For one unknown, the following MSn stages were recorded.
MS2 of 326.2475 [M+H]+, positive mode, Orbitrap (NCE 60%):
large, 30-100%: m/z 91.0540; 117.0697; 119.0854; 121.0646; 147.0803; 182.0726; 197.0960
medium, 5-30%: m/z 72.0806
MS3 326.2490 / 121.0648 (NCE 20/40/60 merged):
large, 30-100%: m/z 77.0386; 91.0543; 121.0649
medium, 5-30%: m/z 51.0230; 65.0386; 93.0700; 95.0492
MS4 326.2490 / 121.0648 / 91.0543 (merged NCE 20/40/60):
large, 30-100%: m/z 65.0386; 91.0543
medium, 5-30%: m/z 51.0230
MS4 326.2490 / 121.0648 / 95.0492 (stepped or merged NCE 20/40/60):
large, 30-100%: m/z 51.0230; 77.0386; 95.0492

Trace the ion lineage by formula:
C22H32NO+, minus C14H23N gives C8H9O+, minus CH2O gives C7H7+
C22H32NO+, minus C14H23N gives C8H9O+, minus C2H2 gives C6H7O+
Formula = C22H31NO
Class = Benzenoids > Benzene and substituted derivatives > Diphenylmethanes
Smiles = Cc1ccc(O)c(C(CCN(C(C)C)C(C)C)c2ccccc2)c1
Name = tolterodine
